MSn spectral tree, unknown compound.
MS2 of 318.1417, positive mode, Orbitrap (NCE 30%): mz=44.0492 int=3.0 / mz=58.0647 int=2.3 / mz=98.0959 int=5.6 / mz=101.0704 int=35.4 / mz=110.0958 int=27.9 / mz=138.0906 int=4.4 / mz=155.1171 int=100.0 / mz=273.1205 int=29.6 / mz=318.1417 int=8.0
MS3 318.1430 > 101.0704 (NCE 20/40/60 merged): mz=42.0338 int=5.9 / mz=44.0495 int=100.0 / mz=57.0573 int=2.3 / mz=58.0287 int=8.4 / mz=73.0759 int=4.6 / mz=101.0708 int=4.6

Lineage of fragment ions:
C14H19F3N3O2+ -(C10H10F3NO)-> C4H9N2O+
Question: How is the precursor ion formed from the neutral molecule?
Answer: [M+H]+
Question: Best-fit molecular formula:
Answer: C14H18F3N3O2
Question: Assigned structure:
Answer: NC(=O)CN1CCCC(COc2ncccc2C(F)(F)F)C1
